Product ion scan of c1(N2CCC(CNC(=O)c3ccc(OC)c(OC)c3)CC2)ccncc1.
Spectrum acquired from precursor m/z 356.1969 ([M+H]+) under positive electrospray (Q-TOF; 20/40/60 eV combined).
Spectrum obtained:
strong (>30%): 165.055 [C9H9O3+] 356.199 [C20H26N3O3+]
medium (5-30%): 107.061 [C6H7N2+] 137.060 [C8H9O2+] 149.024 [C8H5O3+] 175.123 [C11H15N2+] 340.166 [C19H22N3O3+]
weak (<5%): 108.068 [C6H8N2+] 121.029 [C7H5O2+] 192.150 [C11H18N3+] 298.156 [C17H20N3O2+] 312.172 [C18H22N3O2+]
CCS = 192.5
